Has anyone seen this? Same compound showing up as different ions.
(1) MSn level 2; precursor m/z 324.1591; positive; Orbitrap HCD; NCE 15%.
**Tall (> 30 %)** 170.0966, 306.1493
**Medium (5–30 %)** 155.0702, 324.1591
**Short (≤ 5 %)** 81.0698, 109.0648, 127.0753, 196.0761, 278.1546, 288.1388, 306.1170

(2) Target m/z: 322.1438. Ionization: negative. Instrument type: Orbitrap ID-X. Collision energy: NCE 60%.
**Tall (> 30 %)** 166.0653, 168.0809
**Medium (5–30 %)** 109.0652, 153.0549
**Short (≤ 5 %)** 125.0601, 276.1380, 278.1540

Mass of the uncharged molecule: 323.1518 from 324.1591 as [M+H]+, 323.1511 from 322.1438 as [M-H]-.
formula: C20H21NO3
fragments: from the [M-H]- precursor, 168.0809 C12H10N-; 166.0653 C12H8N-; 153.0549 C8H9O3-; 109.0652 C7H9O-
name: 2-[([1,1'-biphenyl]-2-ylamino)carbonyl]cyclohexanecarboxylic acid
smiles: O=C(O)C1CCCCC1C(=O)Nc1ccccc1-c1ccccc1
